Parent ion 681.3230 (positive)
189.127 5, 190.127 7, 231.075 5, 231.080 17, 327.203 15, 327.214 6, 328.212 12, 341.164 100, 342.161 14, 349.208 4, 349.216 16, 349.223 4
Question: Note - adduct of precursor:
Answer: [2M+H]+
Question: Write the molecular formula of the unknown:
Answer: C15H24N4O3S
Question: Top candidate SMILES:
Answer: Cc1nn(C)c(C)c1S(=O)(=O)N1CCCC(N2CCCC2=O)C1
Question: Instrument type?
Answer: Bruker timsTOF Pro 2
Question: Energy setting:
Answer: 20/40/60 eV combined
Question: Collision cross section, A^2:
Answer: 248.8
